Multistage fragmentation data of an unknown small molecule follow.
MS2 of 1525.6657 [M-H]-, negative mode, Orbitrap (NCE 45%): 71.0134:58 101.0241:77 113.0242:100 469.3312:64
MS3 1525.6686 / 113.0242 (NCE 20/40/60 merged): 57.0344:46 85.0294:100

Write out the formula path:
C70H109O36-, minus C65H104O33 gives C5H5O3-
What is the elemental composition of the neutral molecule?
C70H110O36
Top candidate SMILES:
CC1OC(OC2C(O)C(OC(=O)C34CCC(C)(C)CC3C3=CCC5C6(C)CCC(OC7OC(C(=O)O)C(O)C(OC8OCC(O)C(O)C8O)C7OC7OC(CO)C(O)C(O)C7O)C(C)(C=O)C6CCC5(C)C3(C)CC4O)OC(C)C2OC2OC(C)C(OC3OCC(O)C(O)C3O)C(O)C2O)C(O)C(O)C1O
